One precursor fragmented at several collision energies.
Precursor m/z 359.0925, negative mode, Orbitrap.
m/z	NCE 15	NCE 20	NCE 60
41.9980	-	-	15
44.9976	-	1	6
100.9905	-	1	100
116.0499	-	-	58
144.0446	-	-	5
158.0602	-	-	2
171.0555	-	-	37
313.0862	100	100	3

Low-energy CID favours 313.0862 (C16H14ClN4O-), whereas high-energy CID favours 100.9905 (C3H2ClN2-).
{"adduct": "[M+HCOO]-", "fragments": "313.0862 C16H14ClN4O-, 171.0555 C10H7N2O-, 116.0499 C8H6N-, 100.9905 C3H2ClN2-, 41.9980 CNO-", "formula": "C16H15ClN4O", "smiles": "O=C(c1cc2ccccc2[nH]1)N1CC(Cn2cc(Cl)cn2)C1"}
